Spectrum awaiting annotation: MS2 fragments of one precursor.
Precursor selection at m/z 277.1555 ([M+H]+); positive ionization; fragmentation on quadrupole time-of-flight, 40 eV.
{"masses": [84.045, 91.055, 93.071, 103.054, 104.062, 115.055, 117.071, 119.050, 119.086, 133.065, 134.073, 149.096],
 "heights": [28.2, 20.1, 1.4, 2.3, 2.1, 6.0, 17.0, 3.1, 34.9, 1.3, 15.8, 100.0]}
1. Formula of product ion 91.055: C7H7+
2. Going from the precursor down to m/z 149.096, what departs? C5H8N2O2
3. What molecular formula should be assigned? C15H20N2O3
4. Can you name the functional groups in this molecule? amide; lactam; methoxy; benzene ring
5. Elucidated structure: COc1cc(CCNC(=O)C2CCC(=O)N2)ccc1C
6. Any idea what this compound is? (2R)-N-[2-(3-methoxy-4-methylphenyl)ethyl]-5-oxopyrrolidine-2-carboxamide
